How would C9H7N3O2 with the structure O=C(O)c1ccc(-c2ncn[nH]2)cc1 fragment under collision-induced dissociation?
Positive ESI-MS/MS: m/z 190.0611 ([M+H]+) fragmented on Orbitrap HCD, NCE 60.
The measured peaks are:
43.0292=21
65.0387=50
77.0388=32
90.0341=9
91.0192=8
91.0545=16
92.0498=18
95.0495=81
104.0499=100
105.0451=13
117.0453=10
117.0578=8
119.0609=21
144.0564=14
146.0720=9
148.0401=11
